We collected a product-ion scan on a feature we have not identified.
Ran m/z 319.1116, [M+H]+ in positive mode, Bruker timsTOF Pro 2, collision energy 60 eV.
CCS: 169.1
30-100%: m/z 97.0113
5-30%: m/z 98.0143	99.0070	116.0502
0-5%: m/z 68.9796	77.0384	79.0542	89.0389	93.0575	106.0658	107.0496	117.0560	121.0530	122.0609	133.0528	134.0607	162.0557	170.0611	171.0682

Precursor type [M+H]+; M(neutral) = 319.1116 - 1.0073 = 318.1043 Da.
Elemental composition C16H18N2O3S (+1.6 ppm, RDBE 9), picked from 64 formulas within 10 ppm.
Consistent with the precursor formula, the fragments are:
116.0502 C8H6N+, loss of C8H13NO3S
107.0496 C7H7O+, loss of C9H12N2O2S
97.0113 C5H5S+, loss of C11H14N2O3
Pieces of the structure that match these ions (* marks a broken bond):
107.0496 *COc1ccccc1*
97.0113 *Cc1cccs1
The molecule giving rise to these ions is CC(=O)Nc1ccccc1OCC(=O)N(C)Cc1cccs1 (C16H18N2O3S).
